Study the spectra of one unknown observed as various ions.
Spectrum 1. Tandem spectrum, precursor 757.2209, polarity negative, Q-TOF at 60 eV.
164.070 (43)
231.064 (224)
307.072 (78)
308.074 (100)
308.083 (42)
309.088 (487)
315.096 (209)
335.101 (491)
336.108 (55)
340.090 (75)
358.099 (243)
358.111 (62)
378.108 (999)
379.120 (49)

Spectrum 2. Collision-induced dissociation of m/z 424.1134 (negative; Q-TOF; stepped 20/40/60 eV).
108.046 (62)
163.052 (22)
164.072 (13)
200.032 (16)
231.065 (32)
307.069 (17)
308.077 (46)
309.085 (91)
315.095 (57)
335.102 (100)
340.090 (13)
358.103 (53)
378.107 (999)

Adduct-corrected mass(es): 379.1141 from 757.2209 as [2M-H]-; 379.1152 from 424.1134 as [M+HCOO]-.
{"formula": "C18H16F3N3O3", "fragments": "from the [2M-H]- precursor, 378.108 C18H15F3N3O3-, 335.101 C17H14F3N2O2-", "smiles": "Cc1cc(C(=O)N2CCNC(=O)C2c2ccc(C(F)(F)F)cc2)cc(O)n1"}
